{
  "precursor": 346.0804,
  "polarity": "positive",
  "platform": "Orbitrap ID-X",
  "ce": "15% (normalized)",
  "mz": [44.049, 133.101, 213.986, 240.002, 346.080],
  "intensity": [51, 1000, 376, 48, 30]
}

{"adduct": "[M+H]+", "formula": "C18H20BrNO", "smiles": "Cc1ccc(C)c(C(C)NC(=O)Cc2ccc(Br)cc2)c1"}
